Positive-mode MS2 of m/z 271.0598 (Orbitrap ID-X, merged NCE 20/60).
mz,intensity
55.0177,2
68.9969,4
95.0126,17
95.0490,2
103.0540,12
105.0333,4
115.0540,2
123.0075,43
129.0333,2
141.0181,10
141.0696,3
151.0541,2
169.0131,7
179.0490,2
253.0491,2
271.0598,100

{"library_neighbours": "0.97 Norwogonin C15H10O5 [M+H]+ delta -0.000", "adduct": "[M+H]+", "neutral_mass": "270.0528", "formula": "C15H10O5", "class": "Flavonoids / Flavones", "smiles": "O=c1cc(-c2ccccc2)oc2cc(O)c(O)c(O)c12", "name": "baicalein", "main_genus": "Scutellaria"}
